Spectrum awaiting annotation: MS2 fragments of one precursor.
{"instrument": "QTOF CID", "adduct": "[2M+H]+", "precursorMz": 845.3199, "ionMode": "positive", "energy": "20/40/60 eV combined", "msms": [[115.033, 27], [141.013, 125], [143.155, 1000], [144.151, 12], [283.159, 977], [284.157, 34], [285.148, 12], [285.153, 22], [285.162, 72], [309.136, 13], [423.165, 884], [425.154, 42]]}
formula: C18H26N6O2S2
smiles: Cc1cnc(NC(=O)NCC2CCCC(CNC(=O)Nc3ncc(C)s3)C2)s1
